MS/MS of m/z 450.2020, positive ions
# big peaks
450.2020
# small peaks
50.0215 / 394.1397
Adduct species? [M+H]+
What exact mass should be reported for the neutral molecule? 449.1951
Possible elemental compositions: C25H27N3O5 (-0.8 ppm), C21H23F4N7 (-0.9 ppm), C16H29FN7O5P (-1.0 ppm), C14H32FN5O8S (-1.9 ppm), C15H28FN9O4S (-4.8 ppm); 84 CHNOPSFCl formulas within 5 ppm
MolecularFormula: C25H27N3O5
Determine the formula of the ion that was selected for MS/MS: C25H28N3O5+
For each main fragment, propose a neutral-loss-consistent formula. 394.1397 C21H20N3O5+
Identify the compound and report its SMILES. CCCCn1c(-c2cc(OC)c(OC)c(OC)c2)nc2c(c(=O)c3ccccc3n2C)c1=O
Instrument: Orbitrap ID-X
Energy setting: NCE 20%
